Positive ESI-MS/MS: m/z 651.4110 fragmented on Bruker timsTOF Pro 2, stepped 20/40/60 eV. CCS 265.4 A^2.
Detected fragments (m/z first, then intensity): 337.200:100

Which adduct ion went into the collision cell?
[2M+Na]+
Q: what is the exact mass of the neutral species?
314.2107
What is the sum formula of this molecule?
C18H26N4O
